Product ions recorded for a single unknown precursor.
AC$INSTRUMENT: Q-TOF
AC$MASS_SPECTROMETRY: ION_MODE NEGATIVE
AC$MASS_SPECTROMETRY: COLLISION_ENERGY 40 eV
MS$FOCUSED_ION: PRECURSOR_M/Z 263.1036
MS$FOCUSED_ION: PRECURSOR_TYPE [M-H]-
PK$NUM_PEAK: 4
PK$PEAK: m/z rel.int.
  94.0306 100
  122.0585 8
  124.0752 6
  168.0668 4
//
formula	C13H16N2O4
smiles	O=C(O)C1CCCN1C(=O)CCn1ccccc1=O
